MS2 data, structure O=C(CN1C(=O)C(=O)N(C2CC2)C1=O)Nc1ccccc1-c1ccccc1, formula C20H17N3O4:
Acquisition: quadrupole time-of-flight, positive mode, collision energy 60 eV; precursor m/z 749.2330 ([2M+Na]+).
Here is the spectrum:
strong (>30%): 167.045 [C7H7N2O3+] 170.096 [C12H12N+] 346.117 [C18H17N3NaO3+] 386.111 [C20H17N3NaO4+]
medium (5-30%): 139.051 [C6H7N2O2+] 182.096 [C13H12N+] 235.086 [C15H11N2O+]
weak (<5%): 192.081 [C14H10N+]
